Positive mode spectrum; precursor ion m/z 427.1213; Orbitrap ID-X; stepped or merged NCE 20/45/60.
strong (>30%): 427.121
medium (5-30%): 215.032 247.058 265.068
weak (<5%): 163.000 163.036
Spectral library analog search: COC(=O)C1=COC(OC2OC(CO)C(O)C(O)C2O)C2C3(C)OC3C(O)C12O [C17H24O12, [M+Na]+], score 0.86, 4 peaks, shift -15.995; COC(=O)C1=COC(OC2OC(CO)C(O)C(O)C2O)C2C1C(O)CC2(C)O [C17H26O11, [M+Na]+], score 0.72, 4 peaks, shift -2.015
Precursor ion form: [M+Na]+
Which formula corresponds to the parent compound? C17H24O11
Losses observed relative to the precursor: C6H10O5 (an anhydrohexose) to 265.068, C6H12O6 (a hexose) to 247.058
NP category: Terpenoids / Monoterpenoids / Iridoids monoterpenoids
What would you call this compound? Hastatoside
Predicted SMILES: COC(=O)C1=COC(OC2OC(CO)C(O)C(O)C2O)C2C(C)CC(=O)C12O
Family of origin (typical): Verbenaceae
